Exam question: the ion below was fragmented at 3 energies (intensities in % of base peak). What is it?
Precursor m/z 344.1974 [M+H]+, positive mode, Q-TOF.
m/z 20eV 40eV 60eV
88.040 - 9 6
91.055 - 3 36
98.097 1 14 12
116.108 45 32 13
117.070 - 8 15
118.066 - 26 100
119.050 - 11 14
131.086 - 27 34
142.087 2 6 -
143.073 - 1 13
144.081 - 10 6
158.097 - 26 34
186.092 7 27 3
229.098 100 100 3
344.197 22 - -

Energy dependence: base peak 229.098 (C13H13N2O2+) at low CE -> 118.066 (C8H8N+) at high CE.
fragments: 229.098 C13H13N2O2+, 186.092 C12H12NO+, 158.097 C11H12N+, 143.073 C10H9N+, 118.066 C8H8N+, 116.108 C6H14NO+, 98.097 C6H12N+, 91.055 C7H7+
formula: C19H25N3O3
smiles: Cc1ccc(-c2nc(CCNC(=O)N3CCCC(CO)C3)co2)cc1
name: 3-(hydroxymethyl)-N-{2-[2-(4-methylphenyl)-1,3-oxazol-4-yl]ethyl}piperidine-1-carboxamide
